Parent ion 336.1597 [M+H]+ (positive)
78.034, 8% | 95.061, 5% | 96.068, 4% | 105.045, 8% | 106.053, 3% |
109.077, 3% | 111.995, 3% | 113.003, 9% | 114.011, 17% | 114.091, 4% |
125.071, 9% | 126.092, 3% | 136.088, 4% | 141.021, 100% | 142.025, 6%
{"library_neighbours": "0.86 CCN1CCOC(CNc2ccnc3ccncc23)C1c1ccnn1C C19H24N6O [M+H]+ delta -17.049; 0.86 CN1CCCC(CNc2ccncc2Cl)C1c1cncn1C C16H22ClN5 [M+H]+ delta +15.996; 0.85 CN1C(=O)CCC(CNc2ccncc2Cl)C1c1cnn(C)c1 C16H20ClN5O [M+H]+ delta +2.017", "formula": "C16H22ClN5O", "precursor_ion": "C16H23ClN5O+", "fragments": "141.021 C6H6ClN2+; 125.071 C6H9N2O+; 114.011 C5H5ClN+; 105.045 C6H5N2+; 78.034 C5H4N+", "smiles": "CCN1CCOC(CNc2ccncc2Cl)C1c1ccnn1C", "instrument": "Bruker timsTOF Pro 2", "collision_energy": "60 eV", "ccs": "266.4"}
